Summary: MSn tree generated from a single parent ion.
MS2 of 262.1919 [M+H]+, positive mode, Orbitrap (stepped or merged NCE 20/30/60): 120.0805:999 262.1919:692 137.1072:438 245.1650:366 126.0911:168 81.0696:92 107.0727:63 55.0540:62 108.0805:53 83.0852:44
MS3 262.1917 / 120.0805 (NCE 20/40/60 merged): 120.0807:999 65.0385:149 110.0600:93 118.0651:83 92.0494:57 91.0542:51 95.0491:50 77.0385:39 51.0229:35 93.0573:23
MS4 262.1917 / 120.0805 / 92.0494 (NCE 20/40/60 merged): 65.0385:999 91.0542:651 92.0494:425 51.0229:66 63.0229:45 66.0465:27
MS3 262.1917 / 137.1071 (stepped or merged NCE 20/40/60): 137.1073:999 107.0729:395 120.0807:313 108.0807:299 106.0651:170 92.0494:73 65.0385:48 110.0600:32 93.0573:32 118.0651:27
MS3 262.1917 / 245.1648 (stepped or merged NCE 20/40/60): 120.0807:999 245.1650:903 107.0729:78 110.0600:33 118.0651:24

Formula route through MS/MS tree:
C15H24N3O+, minus C7H14N2O gives C8H10N+, minus C2H4 gives C6H6N+
C15H24N3O+, minus C7H11NO gives C8H13N2+
C15H24N3O+, minus H3N gives C15H21N2O+
Determine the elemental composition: C15H23N3O. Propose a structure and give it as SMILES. Cc1ccncc1CCNC(=O)C1CCC(N)CC1.
